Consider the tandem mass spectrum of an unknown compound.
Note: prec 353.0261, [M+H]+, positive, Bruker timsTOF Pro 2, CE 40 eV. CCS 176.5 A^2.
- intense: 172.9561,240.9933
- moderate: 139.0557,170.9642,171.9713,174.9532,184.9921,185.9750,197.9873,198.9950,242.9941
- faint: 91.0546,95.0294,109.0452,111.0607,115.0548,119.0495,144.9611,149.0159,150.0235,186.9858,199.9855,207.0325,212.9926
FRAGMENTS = 240.9933 C10H7Cl2N2O+, 139.0557 C8H8FO+, 109.0452 C7H6F+, 91.0546 C7H7+
DIAGNOSTIC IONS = 109.0452 = fluorobenzyl
FORMULA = C16H11Cl2FN2O2
SMILES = CC(Oc1ccccc1F)c1nnc(-c2ccc(Cl)cc2Cl)o1
NAME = 2-(2,4-dichlorophenyl)-5-[1-(2-fluorophenoxy)ethyl]-1,3,4-oxadiazole
